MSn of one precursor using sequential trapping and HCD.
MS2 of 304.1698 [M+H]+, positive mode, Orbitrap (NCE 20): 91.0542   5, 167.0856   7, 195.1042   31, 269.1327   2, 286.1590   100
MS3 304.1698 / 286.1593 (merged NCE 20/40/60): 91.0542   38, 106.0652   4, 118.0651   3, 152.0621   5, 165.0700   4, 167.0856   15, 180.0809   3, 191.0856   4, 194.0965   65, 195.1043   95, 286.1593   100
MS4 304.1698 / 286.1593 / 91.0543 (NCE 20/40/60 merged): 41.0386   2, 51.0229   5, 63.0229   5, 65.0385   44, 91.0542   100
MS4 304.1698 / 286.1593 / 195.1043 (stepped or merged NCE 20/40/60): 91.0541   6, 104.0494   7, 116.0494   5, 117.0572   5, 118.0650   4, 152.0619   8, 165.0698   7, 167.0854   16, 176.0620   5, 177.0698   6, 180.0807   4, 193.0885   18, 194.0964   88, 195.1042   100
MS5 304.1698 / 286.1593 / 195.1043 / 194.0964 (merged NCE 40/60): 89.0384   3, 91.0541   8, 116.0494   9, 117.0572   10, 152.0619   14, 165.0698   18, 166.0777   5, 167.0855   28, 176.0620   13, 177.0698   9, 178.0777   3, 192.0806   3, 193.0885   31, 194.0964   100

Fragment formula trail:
C21H22NO+, minus H2O gives C21H20N+, minus C14H13N gives C7H7+
C21H22NO+, minus H2O gives C21H20N+, minus C7H7 gives C14H13N+, minus H gives C14H12N+
Formula: C21H21NO
Smiles: c1ccc(CC(N)C(O)(c2ccccc2)c2ccccc2)cc1
